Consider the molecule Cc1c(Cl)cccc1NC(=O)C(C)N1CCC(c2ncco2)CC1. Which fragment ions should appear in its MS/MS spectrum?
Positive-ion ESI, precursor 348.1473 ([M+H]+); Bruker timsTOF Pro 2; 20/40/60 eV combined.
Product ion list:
110.061	3	C6H8NO+
110.097	14	C7H12N+
122.061	20	C7H8NO+
136.076	9	C8H10NO+
179.119	100	C10H15N2O+
348.148	25	C18H23ClN3O2+
CCS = 184.6
